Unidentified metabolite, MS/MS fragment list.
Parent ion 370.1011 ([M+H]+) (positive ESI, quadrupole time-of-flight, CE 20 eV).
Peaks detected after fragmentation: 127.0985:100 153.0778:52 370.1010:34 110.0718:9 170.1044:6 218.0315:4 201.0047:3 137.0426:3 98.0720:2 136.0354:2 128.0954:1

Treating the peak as [M+H]+ leaves a neutral of 370.1011 - 1.0073 = 369.0938 Da.
Of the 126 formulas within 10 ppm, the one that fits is C14H19N5O3S2 (+2.4 ppm, RDBE 8).
What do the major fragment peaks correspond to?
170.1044 C6H12N5O+, loss of C8H8O2S2
153.0778 C6H9N4O+, loss of C8H11NO2S2
137.0426 C8H9S+, loss of C6H11N5O3S
127.0985 C5H11N4+, loss of C9H9NO3S2
110.0718 C5H8N3+, loss of C9H12N2O3S2
Interpreted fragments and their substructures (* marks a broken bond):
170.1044 *NC(=O)NCc1ncnn1CC
153.0778 *C(=O)NCc1ncnn1CC
127.0985 *NCc1ncnn1CC
110.0718 *Cc1ncnn1CC
Conclusion: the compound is CCn1ncnc1CNC(=O)NC1CC(C)S(=O)(=O)c2sccc21, formula C14H19N5O3S2.
